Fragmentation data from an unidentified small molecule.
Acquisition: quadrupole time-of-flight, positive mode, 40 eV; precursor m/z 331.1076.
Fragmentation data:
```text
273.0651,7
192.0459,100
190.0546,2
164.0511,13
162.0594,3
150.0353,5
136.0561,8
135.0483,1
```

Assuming [M+H]+, what neutral mass results? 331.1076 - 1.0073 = 330.1003 Da.
Elemental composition C15H14F4N2O2 (+3.6 ppm, RDBE 8), picked from 78 formulas within 10 ppm.
Fragment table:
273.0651 C12H9F4N2O+, loss of C3H6O
192.0459 C10H7FNO2+, loss of C5H8F3N
164.0511 C9H7FNO+, loss of C6H8F3NO
150.0353 C8H5FNO+, loss of C7H10F3NO
136.0561 C8H7FN+, loss of C7H8F3NO2
Proposed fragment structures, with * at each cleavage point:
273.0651 *Nc1cc(F)c(C(=O)N(CC=C)CC(F)(F)F)cc1*
192.0459 *C(=O)c1cc2c(cc1F)NC(=O)CC2
164.0511 *c1cc2c(cc1F)NC(=O)CC2
Compound: 7-fluoro-2-oxo-N-(prop-2-en-1-yl)-N-(2,2,2-trifluoroethyl)-1,2,3,4-tetrahydroquinoline-6-carboxamide. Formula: C15H14F4N2O2. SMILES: C=CCN(CC(F)(F)F)C(=O)c1cc2c(cc1F)NC(=O)CC2.
